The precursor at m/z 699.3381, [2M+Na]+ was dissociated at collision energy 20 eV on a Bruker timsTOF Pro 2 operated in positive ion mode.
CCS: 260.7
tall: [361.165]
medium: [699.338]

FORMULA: C19H22N4O2
PRECURSOR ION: C38H44N8NaO4+
